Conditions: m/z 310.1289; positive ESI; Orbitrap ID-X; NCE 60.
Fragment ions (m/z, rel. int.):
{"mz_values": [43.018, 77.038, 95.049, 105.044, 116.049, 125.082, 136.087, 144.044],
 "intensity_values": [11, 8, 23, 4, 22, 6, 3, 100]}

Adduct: [M+H]+
Candidate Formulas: C16H15N5O2 (-3.1 ppm), C8H17ClFN9O (-4.0 ppm), C9H20N5O5P (+4.6 ppm), C14H14F3N5 (+4.8 ppm); 16 CHNOPSFCl formulas within 5 ppm
Formula: C16H15N5O2
Fragments: 144.044 C9H6NO+, 125.082 C5H9N4+, 116.049 C8H6N+, 77.038 C6H5+
Diagnostic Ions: 77.038 = phenyl
Groups: amide, benzene ring
Smiles: n1oc(C)c(C(=O)Nc2nncn2C2CC2)c1-c1ccccc1
